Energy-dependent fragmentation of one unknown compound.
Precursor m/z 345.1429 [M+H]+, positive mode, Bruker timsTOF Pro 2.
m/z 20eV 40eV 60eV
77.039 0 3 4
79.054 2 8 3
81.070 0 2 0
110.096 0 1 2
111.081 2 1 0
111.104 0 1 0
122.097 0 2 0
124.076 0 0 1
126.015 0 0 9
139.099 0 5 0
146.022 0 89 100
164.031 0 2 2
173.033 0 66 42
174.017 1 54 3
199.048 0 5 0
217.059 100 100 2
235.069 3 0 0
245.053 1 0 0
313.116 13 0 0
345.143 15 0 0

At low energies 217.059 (C9H8F3N2O+) dominates the spectrum; 146.022 (C6H3F3N+) does so at high energies.
Formula: C16H19F3N2O3
Smiles: N1(C(=O)c2ccc(C(F)(F)F)cn2)CCOC2CCC(OC)CC21
